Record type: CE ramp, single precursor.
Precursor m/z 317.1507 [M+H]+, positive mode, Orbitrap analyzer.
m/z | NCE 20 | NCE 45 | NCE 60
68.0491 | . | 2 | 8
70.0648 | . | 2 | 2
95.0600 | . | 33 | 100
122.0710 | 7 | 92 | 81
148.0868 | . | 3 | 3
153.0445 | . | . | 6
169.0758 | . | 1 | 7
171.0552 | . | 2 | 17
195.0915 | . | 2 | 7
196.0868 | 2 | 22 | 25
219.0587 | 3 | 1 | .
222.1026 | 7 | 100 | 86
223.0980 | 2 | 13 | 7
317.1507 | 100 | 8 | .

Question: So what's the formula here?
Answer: C18H16N6
Question: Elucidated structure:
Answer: N#Cc1cc2ccccc2nc1N1CCN(c2ccncn2)CC1
